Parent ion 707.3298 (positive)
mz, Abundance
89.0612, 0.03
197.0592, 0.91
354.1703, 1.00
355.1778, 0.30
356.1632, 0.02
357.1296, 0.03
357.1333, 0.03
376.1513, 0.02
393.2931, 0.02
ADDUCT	[2M+H]+
FORMULA	C21H23NO4
FRAGMENTS	354.1703 C21H24NO4+; 197.0592 C13H9O2+
SMILES	CCOC(=O)C1CCN(C(=O)c2ccccc2Oc2ccccc2)CC1
INSTRUMENT	Bruker timsTOF Pro 2
COLLISION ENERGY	20/40/60 eV combined
CCS	277.1
